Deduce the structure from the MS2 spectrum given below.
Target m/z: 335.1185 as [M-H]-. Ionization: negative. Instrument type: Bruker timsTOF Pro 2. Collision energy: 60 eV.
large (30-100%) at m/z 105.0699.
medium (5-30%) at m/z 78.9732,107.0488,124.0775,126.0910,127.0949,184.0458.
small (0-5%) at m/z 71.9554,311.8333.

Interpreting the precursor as [M-H]- gives M = 335.1185 + 1.0073, i.e. 336.1258 Da.
For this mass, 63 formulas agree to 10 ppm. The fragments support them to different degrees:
C15H20N4O3S +0.5 ppm, 90%
C13H22FN2O5P +2.2 ppm, 90%
C12H21FN4O4S -2.9 ppm, 90%
C9H21N8O2PS +3.6 ppm, 90%
C16H21N2O4P +5.6 ppm, 90%
Same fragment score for C15H20N4O3S and C16H21N2O4P; reported formula C15H20N4O3S (error +0.5 ppm, RDBE 8).
Explaining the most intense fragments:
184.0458 C8H10NO2S-, loss of C7H9N3O
105.0699 C8H9-, loss of C7H10N4O3S
78.9732 HNO2S-, loss of C15H18N3O
Output: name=5-[1-(2-ethylbenzenesulfonyl)piperidin-2-yl]-2,3-dihydro-1H-1,2,4-triazol-3-one; formula=C15H20N4O3S; smiles=S(=O)(=O)(c1ccccc1CC)N1CCCCC1c1nc(=O)[nH][nH]1
